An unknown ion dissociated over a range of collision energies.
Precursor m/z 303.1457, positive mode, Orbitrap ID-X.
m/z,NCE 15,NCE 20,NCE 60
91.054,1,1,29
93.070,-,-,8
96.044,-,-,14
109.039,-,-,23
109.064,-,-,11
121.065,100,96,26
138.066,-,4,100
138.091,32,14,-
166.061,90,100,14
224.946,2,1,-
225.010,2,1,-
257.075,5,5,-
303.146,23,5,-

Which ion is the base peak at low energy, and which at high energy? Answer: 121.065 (C8H9O+) and 138.066 (C6H8N3O+), respectively.
ADDUCT: [M+H]+
FRAGMENTS: 166.061 C7H8N3O2+, 138.091 C8H12NO+, 138.066 C6H8N3O+, 121.065 C8H9O+, 109.064 C7H9O+, 109.039 C5H5N2O+, 91.054 C7H7+
FORMULA: C15H18N4O3
NAME: 2-(2-AMINO-4-METHYL-6-OXO-1,6-DIHYDROPYRIMIDIN-1-YL)-N-[(2-METHOXYPHENYL)METHYL]ACETAMIDE
SMILES: COc1ccccc1CNC(=O)Cn1c(N)nc(C)cc1=O
